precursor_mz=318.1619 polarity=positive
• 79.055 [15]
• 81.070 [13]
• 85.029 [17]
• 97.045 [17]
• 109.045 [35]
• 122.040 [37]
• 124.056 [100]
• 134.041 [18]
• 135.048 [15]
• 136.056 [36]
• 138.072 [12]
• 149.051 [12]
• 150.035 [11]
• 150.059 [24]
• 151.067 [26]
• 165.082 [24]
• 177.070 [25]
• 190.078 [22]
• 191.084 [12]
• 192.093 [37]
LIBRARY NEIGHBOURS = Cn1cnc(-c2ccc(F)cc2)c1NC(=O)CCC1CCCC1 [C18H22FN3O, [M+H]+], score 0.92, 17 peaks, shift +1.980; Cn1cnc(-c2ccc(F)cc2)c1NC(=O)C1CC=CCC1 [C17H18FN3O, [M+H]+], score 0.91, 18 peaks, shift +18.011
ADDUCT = [M+H]+
NEUTRAL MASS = 317.1540
CANDIDATE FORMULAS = C11H26Cl2FN5 (-1.0 ppm), C17H20FN3O2 (+2.1 ppm), C12H18F3N7 (-9.3 ppm); 29 CHNOPSFCl formulas within 10 ppm
FORMULA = C17H20FN3O2
FRAGMENTS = 192.093 C10H11FN3+, 190.078 C10H9FN3+, 109.045 C7H6F+, 97.045 C6H6F+, 85.029 C4H5O2+
DIAGNOSTIC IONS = 109.045 = fluorobenzyl
RDBE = 9
SMILES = Cn1cnc(-c2ccc(F)cc2)c1NC(=O)CCC1CCCO1
INSTRUMENT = Bruker timsTOF Pro 2
COLLISION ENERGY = 60 eV
CCS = 172.6
